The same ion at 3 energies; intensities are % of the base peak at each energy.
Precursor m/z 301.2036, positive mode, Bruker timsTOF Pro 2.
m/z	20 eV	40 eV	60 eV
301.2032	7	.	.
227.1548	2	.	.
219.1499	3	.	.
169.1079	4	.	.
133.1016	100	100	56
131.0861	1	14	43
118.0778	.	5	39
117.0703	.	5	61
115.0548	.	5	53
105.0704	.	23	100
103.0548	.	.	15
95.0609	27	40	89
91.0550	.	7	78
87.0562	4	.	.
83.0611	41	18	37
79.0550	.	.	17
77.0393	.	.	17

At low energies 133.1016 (C10H13+) dominates the spectrum; 105.0704 (C8H9+) does so at high energies.
adduct	[M+H]+
fragments	133.1016 C10H13+, 131.0861 C10H11+, 118.0778 C9H10+, 117.0703 C9H9+, 115.0548 C9H7+, 105.0704 C8H9+, 103.0548 C8H7+, 95.0609 C5H7N2+
formula	C17H24N4O
smiles	Cc1cc(C)cc(C(C)NC(=O)N(C)Cc2cnn(C)c2)c1
